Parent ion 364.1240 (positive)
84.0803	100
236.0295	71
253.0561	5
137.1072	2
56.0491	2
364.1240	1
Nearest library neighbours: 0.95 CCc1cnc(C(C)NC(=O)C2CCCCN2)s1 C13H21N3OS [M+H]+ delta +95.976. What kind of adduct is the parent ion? [M+H]+. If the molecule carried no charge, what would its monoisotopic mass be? 363.1172. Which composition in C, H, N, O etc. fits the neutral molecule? C18H22ClN3OS. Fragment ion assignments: 253.0561 C12H14ClN2S+; 236.0295 C12H11ClNS+; 84.0803 C5H10N+. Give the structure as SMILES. Cc1sc(C(C)NC(=O)C2CCCCN2)nc1-c1ccc(Cl)cc1. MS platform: Orbitrap ID-X. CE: 30% (normalized).
